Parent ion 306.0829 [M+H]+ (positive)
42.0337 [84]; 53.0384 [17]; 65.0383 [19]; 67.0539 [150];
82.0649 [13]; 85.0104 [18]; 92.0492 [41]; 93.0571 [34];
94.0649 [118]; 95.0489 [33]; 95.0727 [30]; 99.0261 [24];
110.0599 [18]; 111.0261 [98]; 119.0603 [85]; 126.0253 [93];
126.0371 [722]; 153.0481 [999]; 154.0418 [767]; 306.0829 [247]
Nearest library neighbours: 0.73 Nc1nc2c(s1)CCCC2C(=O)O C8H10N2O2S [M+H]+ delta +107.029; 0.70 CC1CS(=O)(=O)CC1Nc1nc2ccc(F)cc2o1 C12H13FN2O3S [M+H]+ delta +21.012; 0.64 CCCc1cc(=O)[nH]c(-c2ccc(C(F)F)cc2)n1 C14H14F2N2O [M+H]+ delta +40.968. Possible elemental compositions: C15H16ClN3S (+0.9 ppm), C7H20ClN5O2S2 (+3.0 ppm), C11H15NO9 (+3.1 ppm), C7H14F3N5O3S (-4.3 ppm); 24 CHNOPSFCl formulas within 5 ppm. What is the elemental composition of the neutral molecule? C15H16ClN3S. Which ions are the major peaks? 154.0418 C8H9ClN+; 153.0481 C7H9N2S+; 126.0371 C6H8NS+; 119.0603 C7H7N2+; 42.0337 C2H4N+. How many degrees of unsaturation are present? 9. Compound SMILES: CC(=NNc1nc2c(s1)CCCC2)c1ccc(Cl)cc1. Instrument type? Orbitrap ID-X. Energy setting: merged NCE 20/30/60.
